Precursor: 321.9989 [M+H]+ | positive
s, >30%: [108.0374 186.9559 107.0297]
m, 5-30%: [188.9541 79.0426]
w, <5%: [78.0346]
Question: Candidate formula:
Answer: C13H9BrFN3O
Question: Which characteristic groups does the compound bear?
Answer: benzene ring, pyridine, aryl fluoride, aryl bromide
Question: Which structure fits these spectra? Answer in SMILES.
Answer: O=c1n(Cc2cc(F)ccc2Br)nc2ccccn12
Question: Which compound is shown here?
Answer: 2-[(2-bromo-5-fluorophenyl)methyl]-2H,3H-[1,2,4]triazolo[4,3-a]pyridin-3-one
Question: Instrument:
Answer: Bruker timsTOF Pro 2
Question: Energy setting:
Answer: 60 eV
Question: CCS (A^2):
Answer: 158.1
